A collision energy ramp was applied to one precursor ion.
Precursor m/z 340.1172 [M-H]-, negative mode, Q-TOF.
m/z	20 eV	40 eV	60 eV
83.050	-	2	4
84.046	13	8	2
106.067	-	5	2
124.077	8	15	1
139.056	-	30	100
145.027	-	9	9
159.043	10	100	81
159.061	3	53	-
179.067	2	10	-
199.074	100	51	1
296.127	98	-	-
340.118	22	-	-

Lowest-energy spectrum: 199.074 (C11H10F3-) on top. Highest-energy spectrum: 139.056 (C11H7-) on top.
formula	C17H18F3NO3
smiles	O=C(O)C1(C(=O)N2CCCC(c3cccc(C(F)(F)F)c3)C2)CC1
